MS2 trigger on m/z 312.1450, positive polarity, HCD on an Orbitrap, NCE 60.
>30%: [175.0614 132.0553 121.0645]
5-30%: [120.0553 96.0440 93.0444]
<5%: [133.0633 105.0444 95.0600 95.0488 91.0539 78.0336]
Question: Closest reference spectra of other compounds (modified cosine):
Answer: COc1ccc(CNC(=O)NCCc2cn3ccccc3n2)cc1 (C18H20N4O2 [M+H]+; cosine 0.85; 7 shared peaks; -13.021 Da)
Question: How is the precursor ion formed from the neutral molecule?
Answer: [M+H]+
Question: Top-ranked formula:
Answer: C16H17N5O2
Question: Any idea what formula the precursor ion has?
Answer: C16H18N5O2+
Question: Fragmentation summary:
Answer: 175.0614 C8H7N4O+, 132.0553 C7H6N3+, 121.0645 C8H9O+, 120.0553 C6H6N3+, 91.0539 C7H7+
Question: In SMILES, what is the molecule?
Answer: COc1ccc(CNC(=O)NCc2nnc3ccccn23)cc1
